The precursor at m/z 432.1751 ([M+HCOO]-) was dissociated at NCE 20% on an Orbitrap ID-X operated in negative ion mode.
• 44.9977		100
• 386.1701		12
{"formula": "C18H24F3N3O3", "precursor_ion": "C19H25F3N3O5-", "neutral_losses": "CH2O2 (formic acid from the adduct) to 386.1701", "rdbe": "7", "smiles": "O=C(NC1CCN(C(=O)c2ccco2)CC1)C1CCCN(CC(F)(F)F)C1", "name": "N-[1-(furan-2-carbonyl)piperidin-4-yl]-1-(2,2,2-trifluoroethyl)piperidine-3-carboxamide"}
